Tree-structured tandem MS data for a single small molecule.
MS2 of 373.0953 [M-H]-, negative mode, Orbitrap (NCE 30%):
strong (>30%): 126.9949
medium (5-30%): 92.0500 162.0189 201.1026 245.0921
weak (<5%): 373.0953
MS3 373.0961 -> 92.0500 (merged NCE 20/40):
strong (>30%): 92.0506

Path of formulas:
C19H18ClN2O4- -(C13H12ClNO4)-> C6H6N-
Question: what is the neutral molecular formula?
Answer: C19H19ClN2O4
Question: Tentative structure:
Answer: O=C(O)c1cccc(NC(=O)N2CCC(Oc3ccccc3Cl)CC2)c1
